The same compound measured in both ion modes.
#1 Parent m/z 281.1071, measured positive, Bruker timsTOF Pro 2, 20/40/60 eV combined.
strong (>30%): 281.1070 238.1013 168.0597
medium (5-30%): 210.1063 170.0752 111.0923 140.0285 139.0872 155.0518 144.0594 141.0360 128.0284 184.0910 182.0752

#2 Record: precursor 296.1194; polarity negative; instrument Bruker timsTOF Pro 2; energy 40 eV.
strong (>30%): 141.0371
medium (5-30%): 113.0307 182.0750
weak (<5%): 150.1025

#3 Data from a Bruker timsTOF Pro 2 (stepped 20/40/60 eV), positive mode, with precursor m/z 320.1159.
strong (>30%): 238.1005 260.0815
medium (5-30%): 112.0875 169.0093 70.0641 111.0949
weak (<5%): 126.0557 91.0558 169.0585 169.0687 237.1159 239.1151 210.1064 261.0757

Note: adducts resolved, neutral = 297.1264 from 281.1071 as [M+H-NH3]+, 297.1267 from 296.1194 as [M-H]-, 297.1267 from 320.1159 as [M+Na]+.
Formula: C12H19N5O2S
Fragments: from the [M-H]- precursor, 182.0750 C8H12N3S-, 150.1025 C8H12N3-
Smiles: CC(Sc1nnc(C(C)C)n1C1CC1)C(=O)NC(N)=O
Name: (2-{[4-cyclopropyl-5-(propan-2-yl)-4H-1,2,4-triazol-3-yl]sulfanyl}propanoyl)urea
